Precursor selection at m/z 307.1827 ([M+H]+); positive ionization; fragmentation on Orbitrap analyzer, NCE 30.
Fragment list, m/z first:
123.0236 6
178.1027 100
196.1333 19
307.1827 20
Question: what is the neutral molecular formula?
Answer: C17H23FN2O2
Question: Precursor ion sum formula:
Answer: C17H24FN2O2+
Question: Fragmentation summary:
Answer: 196.1333 C11H18NO2+; 178.1027 C11H13FN+
Question: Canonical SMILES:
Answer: O=C(NC1CCCN(c2ccccc2F)C1)C1CCOCC1
